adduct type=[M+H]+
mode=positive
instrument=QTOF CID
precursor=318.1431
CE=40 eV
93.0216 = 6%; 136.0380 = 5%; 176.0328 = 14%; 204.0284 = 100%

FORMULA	C14H18F3N3O2
SMILES	n1cc(C(=O)N2CC(C)NC(C)C2)ccc1OCC(F)(F)F
